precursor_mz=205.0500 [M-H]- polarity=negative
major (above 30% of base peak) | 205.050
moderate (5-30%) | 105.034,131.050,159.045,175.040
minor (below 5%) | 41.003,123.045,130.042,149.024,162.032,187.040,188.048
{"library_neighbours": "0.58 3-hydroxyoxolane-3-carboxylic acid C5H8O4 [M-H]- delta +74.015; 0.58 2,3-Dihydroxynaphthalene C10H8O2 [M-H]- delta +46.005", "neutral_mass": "206.0579", "candidate_formulas": "C5H11N4O3P (+1.9 ppm), C11H10O4 (-3.1 ppm), C12H11FS (+3.5 ppm); 6 CHNOPSFCl formulas within 5 ppm", "formula": "C11H10O4", "fragments": "175.040 C10H7O3-, 159.045 C10H7O2-, 131.050 C9H7O-", "class": "Phenylpropanoids and polyketides / Isocoumarins and derivatives", "smiles": "Cc1cc(O)cc2c(=O)oc(CO)cc12", "instrument": "Orbitrap ID-X", "collision_energy": "stepped or merged NCE 20/45/60"}
